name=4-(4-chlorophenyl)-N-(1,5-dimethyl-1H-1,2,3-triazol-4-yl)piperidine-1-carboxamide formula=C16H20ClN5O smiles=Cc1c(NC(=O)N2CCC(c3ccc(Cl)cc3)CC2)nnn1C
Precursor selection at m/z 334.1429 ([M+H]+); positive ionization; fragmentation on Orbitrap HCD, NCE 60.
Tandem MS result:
56.0494(175) C3H6N+ / 83.0603(147) C4H7N2+ / 125.0152(468) C7H6Cl+ / 129.0699(180) C10H9+ / 139.0615(999) C5H7N4O+ / 143.0856(82) C11H11+ / 144.0934(213) C11H12+ / 151.0310(121) C9H8Cl+
